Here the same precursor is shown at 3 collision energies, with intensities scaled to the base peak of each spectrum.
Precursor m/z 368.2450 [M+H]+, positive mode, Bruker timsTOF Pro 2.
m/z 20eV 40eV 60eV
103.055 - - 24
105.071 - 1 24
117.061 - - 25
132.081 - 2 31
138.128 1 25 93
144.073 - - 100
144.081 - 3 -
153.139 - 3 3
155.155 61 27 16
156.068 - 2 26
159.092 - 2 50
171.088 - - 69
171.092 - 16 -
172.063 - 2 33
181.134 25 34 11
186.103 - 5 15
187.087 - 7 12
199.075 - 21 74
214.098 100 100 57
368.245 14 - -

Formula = C21H29N5O
Smiles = Cc1ccc(-n2cc(NC(=O)N3CCC(C4CCNC4)CC3)cn2)c(C)c1
